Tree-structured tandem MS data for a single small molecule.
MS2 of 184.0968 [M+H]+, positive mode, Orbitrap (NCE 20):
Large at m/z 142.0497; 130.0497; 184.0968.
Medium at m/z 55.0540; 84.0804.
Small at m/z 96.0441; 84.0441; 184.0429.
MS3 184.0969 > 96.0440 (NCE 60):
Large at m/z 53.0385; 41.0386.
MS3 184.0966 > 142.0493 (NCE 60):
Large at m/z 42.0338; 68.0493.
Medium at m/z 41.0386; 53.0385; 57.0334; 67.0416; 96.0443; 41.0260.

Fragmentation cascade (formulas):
C9H14NO3+ -(C4H8O2)-> C5H6NO+
C9H14NO3+ -(C3H6)-> C6H8NO3+
FORMULA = C9H13NO3
SMILES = O=C(O)C1CC(=O)N(CC2CC2)C1
